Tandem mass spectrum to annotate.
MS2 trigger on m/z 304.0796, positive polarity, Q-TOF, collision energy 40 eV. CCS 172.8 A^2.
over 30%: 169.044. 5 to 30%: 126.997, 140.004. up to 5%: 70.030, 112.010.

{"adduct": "[M+H]+", "neutral_mass": "303.0711", "precursor_ion": "C11H18N3O3S2+", "formula": "C11H17N3O3S2", "rdbe": "5", "smiles": "CCCc1cnc(NC(=O)N2CCS(=O)(=O)CC2)s1"}
